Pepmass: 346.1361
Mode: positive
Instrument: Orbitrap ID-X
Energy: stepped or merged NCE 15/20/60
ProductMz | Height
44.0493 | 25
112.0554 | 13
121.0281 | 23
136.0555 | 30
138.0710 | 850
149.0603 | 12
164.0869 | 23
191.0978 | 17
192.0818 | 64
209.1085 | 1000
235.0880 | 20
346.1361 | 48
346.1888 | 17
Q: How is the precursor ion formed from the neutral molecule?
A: [M+H]+
Q: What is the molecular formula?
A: C18H17F2N3O2
Q: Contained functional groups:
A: lactam, urea, benzene ring, aryl fluoride
Q: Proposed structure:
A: Cc1cc(N2CCC(NC(=O)Nc3ccc(F)cc3)C2=O)ccc1F
Q: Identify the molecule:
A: 3-[1-(4-FLUORO-3-METHYLPHENYL)-2-OXOPYRROLIDIN-3-YL]-1-(4-FLUOROPHENYL)UREA
